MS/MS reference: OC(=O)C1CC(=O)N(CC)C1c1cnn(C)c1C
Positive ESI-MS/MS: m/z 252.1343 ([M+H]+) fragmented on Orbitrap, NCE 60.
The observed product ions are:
42.034=13 [C2H4N+] 44.013=19 [CH2NO+] 56.049=60 [C3H6N+] 57.070=7 [C4H9+] 58.065=8 [C3H8N+] 67.054=9 80.049=7 [C5H6N+] 84.080=100 [C5H10N+] 94.065=24 [C6H8N+] 97.076=49 [C5H9N2+] 106.065=7 [C7H8N+] 107.060=29 [C6H7N2+] 108.080=19 109.076=21 [C6H9N2+] 118.065=7 [C8H8N+] 120.068=10 [C7H8N2+] 133.076=29 [C8H9N2+] 135.091=68 [C8H11N2+] 152.118=7 [C8H14N3+] 161.071=10 [C9H9N2O+]
